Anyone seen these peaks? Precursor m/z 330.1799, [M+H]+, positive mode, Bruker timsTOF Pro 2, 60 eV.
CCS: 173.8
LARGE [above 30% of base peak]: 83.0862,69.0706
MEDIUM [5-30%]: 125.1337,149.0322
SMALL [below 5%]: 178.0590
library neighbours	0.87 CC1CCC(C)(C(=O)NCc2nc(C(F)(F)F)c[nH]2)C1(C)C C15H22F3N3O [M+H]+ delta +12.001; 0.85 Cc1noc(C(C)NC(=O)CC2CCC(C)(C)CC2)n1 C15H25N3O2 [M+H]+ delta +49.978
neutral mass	329.1715
formula	C16H22F3N3O
smiles	O=C(NCc1nccc(C(F)(F)F)n1)C1(C)CCC(C)C1(C)C
